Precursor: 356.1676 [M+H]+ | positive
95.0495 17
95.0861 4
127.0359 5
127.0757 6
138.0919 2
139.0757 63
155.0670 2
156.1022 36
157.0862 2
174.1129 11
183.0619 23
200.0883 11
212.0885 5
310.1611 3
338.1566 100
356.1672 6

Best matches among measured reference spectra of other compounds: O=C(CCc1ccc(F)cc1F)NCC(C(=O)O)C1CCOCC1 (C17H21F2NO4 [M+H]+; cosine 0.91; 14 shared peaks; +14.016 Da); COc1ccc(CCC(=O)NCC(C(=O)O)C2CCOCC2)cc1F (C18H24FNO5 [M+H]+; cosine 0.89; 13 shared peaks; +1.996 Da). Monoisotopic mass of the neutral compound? 355.1595. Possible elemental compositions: C18H23F2NO4 (+2.3 ppm), C14H25N7S2 (-2.7 ppm), C14H30NO5PS (+5.9 ppm), C14H19F2N7O2 (+9.8 ppm); 54 CHNOPSFCl formulas within 10 ppm. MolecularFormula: C18H23F2NO4. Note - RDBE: 7. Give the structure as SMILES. O=C(CCCc1c(F)cccc1F)NCC(C(=O)O)C1CCOCC1. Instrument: Bruker timsTOF Pro 2. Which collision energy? 20 eV. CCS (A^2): 181.3.
